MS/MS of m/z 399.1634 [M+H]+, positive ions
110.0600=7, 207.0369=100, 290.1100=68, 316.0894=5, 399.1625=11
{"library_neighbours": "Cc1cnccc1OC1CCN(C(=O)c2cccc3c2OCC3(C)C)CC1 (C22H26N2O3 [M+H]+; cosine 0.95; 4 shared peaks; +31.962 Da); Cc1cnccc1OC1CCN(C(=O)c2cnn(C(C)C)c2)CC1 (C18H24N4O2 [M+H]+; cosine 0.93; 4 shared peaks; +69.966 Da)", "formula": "C21H20F2N4O2", "fragments": "290.1100 C15H14F2N3O+; 207.0369 C10H5F2N2O+; 110.0600 C6H8NO+", "smiles": "Cc1ccc(OC2CCN(C(=O)c3c[nH]nc3-c3c(F)cccc3F)CC2)nc1", "instrument": "Bruker timsTOF Pro 2", "collision_energy": "20 eV", "ccs": "186.2"}
